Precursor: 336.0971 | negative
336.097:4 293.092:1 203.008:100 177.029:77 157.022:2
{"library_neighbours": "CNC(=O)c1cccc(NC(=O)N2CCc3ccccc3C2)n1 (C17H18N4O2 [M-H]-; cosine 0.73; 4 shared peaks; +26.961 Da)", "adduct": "[M-H]-", "neutral_mass": "337.1038", "formula": "C16H14F3N3O2", "smiles": "O=C(NCC1Cc2ccccc21)Nc1cc(C(F)(F)F)c[nH]c1=O", "instrument": "Bruker timsTOF Pro 2", "collision_energy": "20 eV", "ccs": "175.6"}
